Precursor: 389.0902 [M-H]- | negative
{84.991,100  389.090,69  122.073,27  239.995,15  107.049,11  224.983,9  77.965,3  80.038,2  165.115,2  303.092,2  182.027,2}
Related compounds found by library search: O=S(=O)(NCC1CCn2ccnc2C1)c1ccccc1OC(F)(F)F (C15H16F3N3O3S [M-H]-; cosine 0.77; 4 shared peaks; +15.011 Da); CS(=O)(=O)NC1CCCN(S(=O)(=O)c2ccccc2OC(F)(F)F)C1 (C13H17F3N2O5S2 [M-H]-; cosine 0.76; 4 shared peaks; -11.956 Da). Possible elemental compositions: C15H17F3N4O3S (+0.3 ppm), C13H19F4N2O5P (+1.8 ppm), C13H21ClF2N2O7 (-7.8 ppm), C16H16FN6O3P (-7.9 ppm); 178 CHNOPSFCl formulas within 10 ppm. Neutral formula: C15H17F3N4O3S. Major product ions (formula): 239.995 C7H5F3NO3S-, 224.983 C7H4F3O3S-, 122.073 C6H8N3-, 84.991 CF3O-. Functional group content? tertiary amine; sulfonamide; benzene ring; piperazine; imidazole; trifluoromethyl. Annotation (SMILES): CN1CCN(S(=O)(=O)c2ccccc2OC(F)(F)F)CC1c1ncc[nH]1. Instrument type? Bruker timsTOF Pro 2. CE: stepped 20/40/60 eV. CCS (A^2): 175.8.
